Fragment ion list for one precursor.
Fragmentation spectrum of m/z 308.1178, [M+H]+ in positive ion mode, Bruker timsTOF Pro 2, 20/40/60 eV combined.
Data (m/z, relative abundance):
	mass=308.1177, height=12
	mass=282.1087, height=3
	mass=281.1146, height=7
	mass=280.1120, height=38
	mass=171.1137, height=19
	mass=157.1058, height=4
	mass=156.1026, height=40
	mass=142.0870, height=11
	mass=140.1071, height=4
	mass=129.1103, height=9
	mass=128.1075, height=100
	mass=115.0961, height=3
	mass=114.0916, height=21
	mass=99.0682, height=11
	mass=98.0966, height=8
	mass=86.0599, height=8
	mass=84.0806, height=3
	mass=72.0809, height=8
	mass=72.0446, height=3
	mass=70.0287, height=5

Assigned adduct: [M+H]+. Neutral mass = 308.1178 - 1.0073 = 307.1105 Da.
Candidates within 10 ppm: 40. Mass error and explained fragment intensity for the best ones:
C13H17N5O2S +0.7 ppm, 92%
C12H19ClFN3O3 +2.0 ppm, 92%
C11H19FN3O4P +2.6 ppm, 92%
C10H15F2N5O4 +4.3 ppm, 92%
C15H18ClN3O2 +5.8 ppm, 92%
Product-ion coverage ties C13H17N5O2S with C10H15F2N5O4; formula assigned as C13H17N5O2S (+0.7 ppm, RDBE 8).
Candidate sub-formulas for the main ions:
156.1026 C8H14NO2+, loss of C5H4N4S
142.0870 C7H12NO2+, loss of C6H6N4S
140.1071 C8H14NO+, loss of C5H4N4OS
128.1075 C7H14NO+, loss of C6H4N4OS
114.0916 C6H12NO+, loss of C7H6N4OS
98.0966 C6H12N+, loss of C7H6N4O2S
86.0599 C4H8NO+, loss of C9H10N4OS
72.0809 C4H10N+, loss of C9H8N4O2S
70.0287 C3H4NO+, loss of C10H14N4OS
Structural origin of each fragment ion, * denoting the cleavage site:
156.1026 *CC(=O)N1CCOC(CC)C1
142.0870 *C(=O)N1CCOC(CC)C1
114.0916 *N1CCOC(CC)C1
86.0599 *C1CN(*)CCO1
Record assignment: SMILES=C1C(CC)OCCN1C(=O)Cn1nnc(-c2cccs2)n1; formula=C13H17N5O2S
